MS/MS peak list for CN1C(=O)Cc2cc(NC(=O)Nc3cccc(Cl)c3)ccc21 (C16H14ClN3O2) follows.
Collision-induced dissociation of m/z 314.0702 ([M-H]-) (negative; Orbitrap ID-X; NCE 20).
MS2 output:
moderate [5-30%]: 161.0711
major [>30%]: 126.0108, 187.0502
